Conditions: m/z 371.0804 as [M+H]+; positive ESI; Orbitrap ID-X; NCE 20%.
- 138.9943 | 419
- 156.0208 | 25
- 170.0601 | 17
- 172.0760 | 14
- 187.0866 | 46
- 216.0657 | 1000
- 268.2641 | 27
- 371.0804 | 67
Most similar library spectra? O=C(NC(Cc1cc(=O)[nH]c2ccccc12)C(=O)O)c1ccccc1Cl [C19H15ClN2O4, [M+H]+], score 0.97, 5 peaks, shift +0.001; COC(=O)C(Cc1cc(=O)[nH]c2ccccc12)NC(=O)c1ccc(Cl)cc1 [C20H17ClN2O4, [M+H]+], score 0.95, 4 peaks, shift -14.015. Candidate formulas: C9H16ClFN8O3S (-2.0 ppm), C18H20Cl2O4 (-2.0 ppm), C19H15ClN2O4 (+2.9 ppm), C9H13ClF2N8O4 (+4.0 ppm), C19H15ClF4O (-4.4 ppm); 80 CHNOPSFCl formulas within 5 ppm. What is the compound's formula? C19H15ClN2O4. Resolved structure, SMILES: O=C(NC(Cc1cc(=O)[nH]c2ccccc12)C(=O)O)c1ccc(Cl)cc1. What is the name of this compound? rebamipide.
